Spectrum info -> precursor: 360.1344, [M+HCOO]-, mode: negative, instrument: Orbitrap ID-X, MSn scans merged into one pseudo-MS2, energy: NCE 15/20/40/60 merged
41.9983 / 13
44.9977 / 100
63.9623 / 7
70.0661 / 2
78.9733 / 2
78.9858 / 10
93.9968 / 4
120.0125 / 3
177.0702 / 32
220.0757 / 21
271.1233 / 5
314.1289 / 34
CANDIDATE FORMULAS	C10H23F2N5S2 (-0.3 ppm), C10H23FN3O5P (+0.8 ppm), C12H21N5O3S (-1.0 ppm), C11H25NO7S (+3.2 ppm); 19 CHNOPSFCl formulas within 5 ppm
FORMULA	C12H21N5O3S
FRAGMENTS	314.1289 C12H20N5O3S-, 220.0757 C7H14N3O3S-, 177.0702 C6H13N2O2S-, 93.9968 CH4NO2S-, 78.9858 CH3O2S-, 63.9623 O2S-, 41.9983 CNO-
GROUPS	sulfonamide; urea; pyrazole
SMILES	c1(CNC(=O)N2CCCN(S(C)(=O)=O)CC2)cn[nH]c1C
